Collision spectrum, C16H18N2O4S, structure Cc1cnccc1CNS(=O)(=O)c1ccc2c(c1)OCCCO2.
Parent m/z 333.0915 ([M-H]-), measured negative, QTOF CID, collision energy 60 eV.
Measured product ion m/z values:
63.9619 ... 16; 77.9661 ... 22; 79.9822 ... 100; 95.0147 ... 39; 123.0324 ... 25; 134.0615 ... 19; 198.0232 ... 20; 228.0333 ... 26
